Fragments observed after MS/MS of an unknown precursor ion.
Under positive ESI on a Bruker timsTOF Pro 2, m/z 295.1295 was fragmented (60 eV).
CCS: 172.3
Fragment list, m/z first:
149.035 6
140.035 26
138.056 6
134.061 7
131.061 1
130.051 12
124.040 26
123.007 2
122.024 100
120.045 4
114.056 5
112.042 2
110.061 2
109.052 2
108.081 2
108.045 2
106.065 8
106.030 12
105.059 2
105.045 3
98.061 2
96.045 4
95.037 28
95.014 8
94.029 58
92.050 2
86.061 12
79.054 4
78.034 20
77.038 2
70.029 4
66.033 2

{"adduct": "[M+H]+", "formula": "C14H18N2O5", "smiles": "CC(C)Oc1ccc(C(=O)N2CCOCC2C(=O)O)cn1"}
